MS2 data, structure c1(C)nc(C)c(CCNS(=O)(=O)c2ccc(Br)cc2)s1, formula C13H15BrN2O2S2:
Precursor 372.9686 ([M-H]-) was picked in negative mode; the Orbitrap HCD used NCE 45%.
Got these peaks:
78.9187,100(Br-) 85.0116,17 98.0069,2(C4H4NS-) 111.0148,15(C5H5NS-) 126.0383,18(C6H8NS-) 153.0493,3(C7H9N2S-) 169.9612,10 218.9124,69(C6H4BrO2S-) 233.9233,95(C6H5BrNO2S-) 372.9698,7(C13H14BrN2O2S2-)
